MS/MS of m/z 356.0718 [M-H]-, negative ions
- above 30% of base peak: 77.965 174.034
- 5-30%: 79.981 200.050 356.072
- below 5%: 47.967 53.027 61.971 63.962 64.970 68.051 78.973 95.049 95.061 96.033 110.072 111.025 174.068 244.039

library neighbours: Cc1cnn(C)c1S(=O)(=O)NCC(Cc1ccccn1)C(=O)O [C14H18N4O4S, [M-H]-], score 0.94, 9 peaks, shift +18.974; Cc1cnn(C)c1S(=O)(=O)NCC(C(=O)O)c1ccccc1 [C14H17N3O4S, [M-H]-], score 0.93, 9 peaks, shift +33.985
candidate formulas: C17H12F5NO2 (+0.7 ppm), C14H16FN3O5S (-1.1 ppm), C8H15F4N3O8 (-1.3 ppm), C15H17FNO6P (+3.7 ppm); 56 CHNOPSFCl formulas within 5 ppm
formula: C14H16FN3O5S
fragments: 200.050 C7H10N3O2S-, 174.034 C5H8N3O2S-, 79.981 H2NO2S-, 77.965 NO2S-, 63.962 O2S-, 61.971 NOS-
smiles: Cc1cnn(C)c1S(=O)(=O)NCC(Oc1ccc(F)cc1)C(=O)O
instrument: Orbitrap ID-X, MSn scans merged into one pseudo-MS2
collision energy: merged NCE 20/30/40/60
